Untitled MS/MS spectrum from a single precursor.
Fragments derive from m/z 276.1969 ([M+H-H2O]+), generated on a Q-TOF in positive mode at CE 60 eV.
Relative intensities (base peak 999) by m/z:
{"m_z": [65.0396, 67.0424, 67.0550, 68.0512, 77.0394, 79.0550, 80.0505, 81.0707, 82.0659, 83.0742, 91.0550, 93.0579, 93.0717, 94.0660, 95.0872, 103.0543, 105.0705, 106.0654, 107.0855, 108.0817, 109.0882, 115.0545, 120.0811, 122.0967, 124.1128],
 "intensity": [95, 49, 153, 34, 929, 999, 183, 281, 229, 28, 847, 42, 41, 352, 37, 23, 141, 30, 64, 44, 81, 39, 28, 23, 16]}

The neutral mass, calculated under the [M+H-H2O]+ assumption, is 276.1969 + 17.0033 = 293.2002 Da.
Searched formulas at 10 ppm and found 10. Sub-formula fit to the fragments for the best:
C14H28FNO4 -0.2 ppm, 72%
C10H27N7OS +1.4 ppm, 49%
C17H27NO3 +3.7 ppm, 91%
C11H28N5O2P +7.3 ppm, 55%
C10H24FN7O2 +9.0 ppm, 75%
In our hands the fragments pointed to C17H27NO3: +3.7 ppm, RDBE 5.
Going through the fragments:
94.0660 C6H8N+, loss of C11H18O2
91.0550 C7H7+, loss of C10H19NO2
82.0659 C5H8N+, loss of C12H18O2
81.0707 C6H9+, loss of C11H17NO2
80.0505 C5H6N+, loss of C12H20O2
79.0550 C6H7+, loss of C11H19NO2
77.0394 C6H5+, loss of C11H21NO2
Proposed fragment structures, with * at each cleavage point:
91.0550 *C(*)(C1CC1)C1CC1
Spectrum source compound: O=C(NCC(O)(C1CC1)C1CC1)C1CCOC2(CCC2)C1, C17H27NO3.
